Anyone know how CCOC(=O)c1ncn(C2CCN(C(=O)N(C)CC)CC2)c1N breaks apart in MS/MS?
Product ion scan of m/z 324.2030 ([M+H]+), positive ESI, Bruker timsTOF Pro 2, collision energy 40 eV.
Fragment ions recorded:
<peaks>
84.082:2 "C5H10N+"
86.061:100 "C4H8NO+"
110.036:7 "C4H4N3O+"
110.061:55 "C6H8NO+"
115.087:3 "C5H11N2O+"
169.134:18 "C9H17N2O+"
278.162:3 "C13H20N5O2+"
</peaks>
